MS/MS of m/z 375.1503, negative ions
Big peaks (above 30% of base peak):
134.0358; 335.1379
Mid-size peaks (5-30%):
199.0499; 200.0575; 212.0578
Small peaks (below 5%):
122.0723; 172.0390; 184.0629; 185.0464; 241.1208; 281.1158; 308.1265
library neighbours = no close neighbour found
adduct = [M-H]-
formula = C16H18F2N8O
smiles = O=C(Nc1cnn(Cc2nnc3n2CCCC3)c1)c1ccnn1CC(F)F
instrument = Orbitrap ID-X
collision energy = NCE 30%
